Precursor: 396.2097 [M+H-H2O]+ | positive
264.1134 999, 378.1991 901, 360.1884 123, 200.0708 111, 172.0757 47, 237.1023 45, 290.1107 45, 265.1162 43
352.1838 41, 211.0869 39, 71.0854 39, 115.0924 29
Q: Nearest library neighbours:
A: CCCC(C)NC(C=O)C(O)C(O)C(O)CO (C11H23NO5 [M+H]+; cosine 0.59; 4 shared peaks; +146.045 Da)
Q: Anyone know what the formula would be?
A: C21H28BN3O5
Q: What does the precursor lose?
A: H2O (water) to 378.1991; H4O2 (two waters) to 360.1884
Q: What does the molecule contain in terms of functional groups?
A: amide, alcohol, benzene ring, pyridine
Q: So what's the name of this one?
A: Delanzomib
Q: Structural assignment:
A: N(C(=O)c1cccc(-c2ccccc2)n1)C(C(=O)NC(CC(C)C)B(O)O)C(C)O
Q: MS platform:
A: Orbitrap ID-X
Q: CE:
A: NCE 20
